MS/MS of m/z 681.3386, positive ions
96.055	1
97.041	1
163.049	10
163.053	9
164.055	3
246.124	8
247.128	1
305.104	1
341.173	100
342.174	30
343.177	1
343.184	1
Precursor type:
[2M+H]+
So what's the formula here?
C17H20N6O2
Identify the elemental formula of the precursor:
C34H41N12O4+
Product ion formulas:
341.173 C17H21N6O2+; 246.124 C13H16N3O2+
Best-matching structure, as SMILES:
CNC(=O)c1ccc(C(=O)N2CCC(Nc3cccnn3)CC2)cn1
Name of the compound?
N-methyl-5-{4-[(pyridazin-3-yl)amino]piperidine-1-carbonyl}pyridine-2-carboxamide
MS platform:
Bruker timsTOF Pro 2
CE:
stepped 20/40/60 eV
Collision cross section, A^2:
250.9
